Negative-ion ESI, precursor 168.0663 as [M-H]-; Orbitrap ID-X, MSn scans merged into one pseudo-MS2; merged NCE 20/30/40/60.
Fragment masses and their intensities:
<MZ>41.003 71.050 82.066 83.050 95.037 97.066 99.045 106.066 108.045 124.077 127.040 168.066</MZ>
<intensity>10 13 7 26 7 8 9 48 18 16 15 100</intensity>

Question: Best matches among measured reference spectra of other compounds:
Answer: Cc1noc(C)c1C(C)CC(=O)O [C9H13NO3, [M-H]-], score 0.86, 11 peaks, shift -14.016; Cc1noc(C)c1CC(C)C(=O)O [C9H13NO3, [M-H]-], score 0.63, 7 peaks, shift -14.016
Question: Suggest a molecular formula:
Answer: C8H11NO3
Question: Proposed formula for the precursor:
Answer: C8H10NO3-
Question: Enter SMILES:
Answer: Cc1noc(C)c1CCC(=O)O
